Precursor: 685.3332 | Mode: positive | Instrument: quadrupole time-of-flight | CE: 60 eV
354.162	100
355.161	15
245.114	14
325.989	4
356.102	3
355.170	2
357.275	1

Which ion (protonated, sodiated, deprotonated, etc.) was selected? [2M+Na]+. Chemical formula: C18H25N3OS.
